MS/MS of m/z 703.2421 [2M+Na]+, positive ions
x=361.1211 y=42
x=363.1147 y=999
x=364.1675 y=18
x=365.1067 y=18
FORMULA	C16H21FN2O3S
INSTRUMENT	Bruker timsTOF Pro 2
COLLISION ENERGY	60 eV
CCS	248.7
